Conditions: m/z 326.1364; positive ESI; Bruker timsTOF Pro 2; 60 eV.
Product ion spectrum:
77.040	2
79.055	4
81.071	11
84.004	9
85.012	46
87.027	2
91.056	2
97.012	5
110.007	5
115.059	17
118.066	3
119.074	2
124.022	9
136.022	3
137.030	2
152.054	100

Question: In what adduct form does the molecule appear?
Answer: [M+H]+
Question: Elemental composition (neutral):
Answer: C15H23N3OS2
Question: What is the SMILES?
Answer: CC(NC(=O)NCC1(C)CCCS1)c1csc(C2CC2)n1
